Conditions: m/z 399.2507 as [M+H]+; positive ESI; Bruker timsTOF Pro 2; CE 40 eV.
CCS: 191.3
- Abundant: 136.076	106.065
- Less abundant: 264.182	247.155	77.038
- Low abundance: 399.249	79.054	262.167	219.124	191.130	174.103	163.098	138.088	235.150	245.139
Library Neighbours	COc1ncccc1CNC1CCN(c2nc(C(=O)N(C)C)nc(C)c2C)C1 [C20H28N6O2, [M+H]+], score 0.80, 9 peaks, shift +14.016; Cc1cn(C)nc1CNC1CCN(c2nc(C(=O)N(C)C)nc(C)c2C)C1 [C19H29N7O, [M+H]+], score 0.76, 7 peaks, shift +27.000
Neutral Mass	398.2430
Candidate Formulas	C21H30N6O2 (+1.0 ppm), C26H32F2O (+3.3 ppm), C14H35FN8S2 (+6.1 ppm); 53 CHNOPSFCl formulas within 10 ppm
Formula	C21H30N6O2
Smiles	COc1cc(C)ncc1CNC1CCN(c2nc(C(=O)N(C)C)nc(C)c2C)C1
